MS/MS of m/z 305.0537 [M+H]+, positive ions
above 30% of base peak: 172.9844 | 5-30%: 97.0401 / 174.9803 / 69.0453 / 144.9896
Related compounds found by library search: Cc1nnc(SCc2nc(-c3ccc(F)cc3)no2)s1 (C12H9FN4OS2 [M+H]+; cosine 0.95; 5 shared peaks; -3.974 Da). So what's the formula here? C13H12N4OS2. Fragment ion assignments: 144.9896 C4H5N2S2+. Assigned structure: Cc1nnc(SCc2nc(-c3ccccc3C)no2)s1. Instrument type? Bruker timsTOF Pro 2. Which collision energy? 20 eV. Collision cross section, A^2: 167.6.
